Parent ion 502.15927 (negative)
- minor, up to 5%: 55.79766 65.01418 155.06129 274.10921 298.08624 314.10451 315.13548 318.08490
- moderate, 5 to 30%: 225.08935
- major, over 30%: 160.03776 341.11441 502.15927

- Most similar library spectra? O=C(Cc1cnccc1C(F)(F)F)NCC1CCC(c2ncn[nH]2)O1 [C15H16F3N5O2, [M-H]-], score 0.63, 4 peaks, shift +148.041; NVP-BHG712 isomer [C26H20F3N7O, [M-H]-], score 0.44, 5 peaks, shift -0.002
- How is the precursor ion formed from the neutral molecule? [M-H]-
- Deduce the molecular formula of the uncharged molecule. C26H20F3N7O
- From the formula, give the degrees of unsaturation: 19
- Structure, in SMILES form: N(c1cc(C(=O)Nc2cccc(C(F)(F)F)c2)ccc1C)c1nc(-c2cccnc2)nc2c1cnn2C
- Compound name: NVP-BHG712
- MS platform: Orbitrap ID-X
- Which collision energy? merged NCE 20/45/60
